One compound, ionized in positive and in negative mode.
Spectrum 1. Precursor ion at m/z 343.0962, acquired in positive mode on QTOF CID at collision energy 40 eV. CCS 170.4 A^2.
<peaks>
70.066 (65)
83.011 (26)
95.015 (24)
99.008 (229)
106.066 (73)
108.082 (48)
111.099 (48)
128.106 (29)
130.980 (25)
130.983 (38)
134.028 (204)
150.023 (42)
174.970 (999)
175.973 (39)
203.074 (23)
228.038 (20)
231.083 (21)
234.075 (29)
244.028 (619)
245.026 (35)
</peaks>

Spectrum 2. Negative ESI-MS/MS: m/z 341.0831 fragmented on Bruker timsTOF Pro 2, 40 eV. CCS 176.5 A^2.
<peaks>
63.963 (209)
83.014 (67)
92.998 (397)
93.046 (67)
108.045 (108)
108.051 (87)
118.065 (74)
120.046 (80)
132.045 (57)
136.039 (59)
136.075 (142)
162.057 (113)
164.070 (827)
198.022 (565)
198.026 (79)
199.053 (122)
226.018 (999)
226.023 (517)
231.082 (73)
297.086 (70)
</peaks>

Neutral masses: 342.0889 from 343.0962 as [M+H]+, 342.0904 from 341.0831 as [M-H]-.
Formula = C14H18N2O6S
Fragments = from the [M+H]+ precursor, 244.028 C9H10NO5S+, 174.970 C5H3O5S+, 134.028 C4H8NO2S+, 106.066 C7H8N+, 70.066 C4H8N+
Smiles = O=C(O)c1ccc(S(=O)(=O)N2CCCC2C(=O)N2CCCC2)o1
